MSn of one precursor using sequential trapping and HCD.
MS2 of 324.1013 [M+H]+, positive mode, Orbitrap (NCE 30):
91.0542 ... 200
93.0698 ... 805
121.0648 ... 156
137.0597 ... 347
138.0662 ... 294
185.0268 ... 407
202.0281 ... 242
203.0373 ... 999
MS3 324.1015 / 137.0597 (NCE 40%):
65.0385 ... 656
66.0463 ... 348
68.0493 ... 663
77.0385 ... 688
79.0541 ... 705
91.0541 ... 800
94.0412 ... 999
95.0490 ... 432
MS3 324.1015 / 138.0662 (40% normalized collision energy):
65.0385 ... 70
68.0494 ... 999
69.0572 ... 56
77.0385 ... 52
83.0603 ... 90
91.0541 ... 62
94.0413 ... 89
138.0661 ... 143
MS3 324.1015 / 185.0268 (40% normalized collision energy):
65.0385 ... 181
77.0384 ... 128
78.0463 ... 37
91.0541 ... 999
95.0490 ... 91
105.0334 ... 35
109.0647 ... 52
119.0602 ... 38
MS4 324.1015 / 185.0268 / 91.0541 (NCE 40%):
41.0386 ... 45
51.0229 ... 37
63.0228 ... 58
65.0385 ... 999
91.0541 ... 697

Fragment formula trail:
C14H18N3O4S+, minus C8H10O3S gives C6H8N3O+
C14H18N3O4S+, minus C6H9N3O gives C8H9O3S+, minus CH2O3S gives C7H7+
- Chemical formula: C14H17N3O4S
- Which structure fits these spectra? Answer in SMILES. c1c(C)ccc(OC)c1S(=O)(=O)N1CCC(c2ncon2)C1
